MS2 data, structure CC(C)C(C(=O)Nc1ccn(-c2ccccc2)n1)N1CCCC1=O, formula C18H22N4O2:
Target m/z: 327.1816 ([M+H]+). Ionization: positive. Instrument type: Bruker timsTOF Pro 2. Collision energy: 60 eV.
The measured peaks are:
x=143.0858 y=59
x=140.1077 y=1000 [C8H14NO+]
x=128.0623 y=307
x=127.0548 y=46
x=112.1126 y=114 [C7H14N+]
x=98.0603 y=389 [C5H8NO+]
x=91.0547 y=41
x=86.0601 y=980 [C4H8NO+]
x=84.0806 y=53 [C5H10N+]
x=72.0812 y=276 [C4H10N+]
x=70.0653 y=101 [C4H8N+]
x=69.0336 y=344 [C4H5O+]
Ion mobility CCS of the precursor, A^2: 181.5
